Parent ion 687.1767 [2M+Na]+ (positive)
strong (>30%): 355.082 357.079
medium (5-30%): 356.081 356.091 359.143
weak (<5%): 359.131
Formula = C17H17ClN2O3
Instrument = Bruker timsTOF Pro 2
Collision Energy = 40 eV
Ccs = 261.0
